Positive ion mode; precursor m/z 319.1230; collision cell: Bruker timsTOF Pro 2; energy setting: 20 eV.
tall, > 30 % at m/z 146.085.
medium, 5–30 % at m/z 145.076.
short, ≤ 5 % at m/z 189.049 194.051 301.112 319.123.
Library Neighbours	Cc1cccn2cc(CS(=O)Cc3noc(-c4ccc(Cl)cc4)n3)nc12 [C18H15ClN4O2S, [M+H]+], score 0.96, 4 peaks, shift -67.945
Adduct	[M+H]+
Candidate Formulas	C16H24Cl2O2 (+1.2 ppm), C15H18N4O2S (+2.1 ppm), C13H20FN2O4P (+3.9 ppm), C9H20F2N4O4S (-5.1 ppm); 59 CHNOPSFCl formulas within 10 ppm
Formula	C15H18N4O2S
Neutral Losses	H2O (water) to 301.112
Groups	pyridine, imidazole
Smiles	Cc1cccn2cc(CS(=O)Cc3noc(C(C)C)n3)nc12
